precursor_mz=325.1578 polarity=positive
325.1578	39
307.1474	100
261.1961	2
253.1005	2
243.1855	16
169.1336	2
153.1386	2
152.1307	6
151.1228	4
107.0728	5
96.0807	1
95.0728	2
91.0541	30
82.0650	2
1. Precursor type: [M+H]+
2. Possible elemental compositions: C16H24N2O3S (-0.7 ppm), C11H25ClN6OS (+1.9 ppm), C13H22F2N2O5 (+2.6 ppm); 20 CHNOPSFCl formulas within 5 ppm
3. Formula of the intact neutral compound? C16H24N2O3S
4. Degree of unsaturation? 6
5. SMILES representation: O=S(=O)(Cc1ccccc1)N1CCN(CC(O)C2CC2)CC1
6. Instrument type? Orbitrap ID-X
7. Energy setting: NCE 20%
